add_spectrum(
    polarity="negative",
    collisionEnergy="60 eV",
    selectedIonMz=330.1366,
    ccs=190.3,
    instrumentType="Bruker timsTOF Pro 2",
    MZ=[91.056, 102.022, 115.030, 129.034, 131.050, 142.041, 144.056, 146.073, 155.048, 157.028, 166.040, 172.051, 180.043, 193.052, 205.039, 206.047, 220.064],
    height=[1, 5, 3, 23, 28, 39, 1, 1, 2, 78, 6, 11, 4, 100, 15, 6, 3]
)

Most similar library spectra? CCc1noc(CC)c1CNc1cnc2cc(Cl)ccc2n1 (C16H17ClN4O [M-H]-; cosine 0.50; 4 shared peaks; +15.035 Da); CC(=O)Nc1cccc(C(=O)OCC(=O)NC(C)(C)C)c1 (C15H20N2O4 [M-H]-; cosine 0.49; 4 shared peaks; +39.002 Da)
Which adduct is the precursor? [M-H]-
Formula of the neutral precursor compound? C19H17N5O
Major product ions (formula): 206.047 C11H4N5-; 193.052 C11H5N4-; 172.051 C9H6N3O-; 157.028 C8H3N3O-; 142.041 C8H4N3-
Any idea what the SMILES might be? CNc1ccc(C#N)cc1NC(=O)c1cnn(Cc2ccccc2)c1
Structure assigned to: 1-benzyl-N-[5-cyano-2-(methylamino)phenyl]-1H-pyrazole-4-carboxamide
